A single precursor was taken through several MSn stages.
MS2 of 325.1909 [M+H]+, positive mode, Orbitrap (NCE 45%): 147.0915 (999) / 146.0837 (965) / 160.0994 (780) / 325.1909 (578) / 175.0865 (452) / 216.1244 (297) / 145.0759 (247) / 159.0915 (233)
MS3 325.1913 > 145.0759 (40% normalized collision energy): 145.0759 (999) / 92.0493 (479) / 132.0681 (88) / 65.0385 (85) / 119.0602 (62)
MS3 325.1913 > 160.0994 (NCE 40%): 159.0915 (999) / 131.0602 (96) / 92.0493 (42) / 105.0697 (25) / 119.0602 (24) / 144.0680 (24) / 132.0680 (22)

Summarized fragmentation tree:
C20H25N2O2+ -(C11H16O2)-> C9H9N2+
C20H25N2O2+ -(C10H13O2)-> C10H12N2+
Q: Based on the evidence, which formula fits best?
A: C20H24N2O2
Q: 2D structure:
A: CCc1nc2ccccc2n1CC(O)COc1ccc(C)c(C)c1
